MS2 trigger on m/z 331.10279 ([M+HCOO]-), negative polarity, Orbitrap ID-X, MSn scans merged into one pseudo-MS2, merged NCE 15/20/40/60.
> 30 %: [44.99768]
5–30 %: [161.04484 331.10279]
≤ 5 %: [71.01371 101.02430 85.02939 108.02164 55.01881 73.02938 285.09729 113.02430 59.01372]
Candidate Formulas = C7H19FN6OS2 (0.0 ppm), C13H18O7 (-2.3 ppm), C10H18N6S2 (+4.0 ppm), C11H18ClF3N2O (-4.9 ppm); 17 CHNOPSFCl formulas within 5 ppm
Formula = C13H18O7
Precursor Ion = C14H19O9-
Np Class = Shikimates and Phenylpropanoids > Phenylpropanoids (C6-C3)
Groups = alcohol, methoxy, glycoside, benzene ring
Name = Methylarbutin
Smiles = COc1ccc(OC2OC(CO)C(O)C(O)C2O)cc1
Reported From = Arctostaphylos uva-ursi
